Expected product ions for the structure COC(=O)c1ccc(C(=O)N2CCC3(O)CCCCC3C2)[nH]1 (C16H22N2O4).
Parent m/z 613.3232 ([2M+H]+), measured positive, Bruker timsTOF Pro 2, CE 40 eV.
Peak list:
121.1032[0.11]
138.1274[0.18] "C9H16N+"
289.1544[1.00] "C16H21N2O3+"
307.1660[0.06] "C16H23N2O4+"
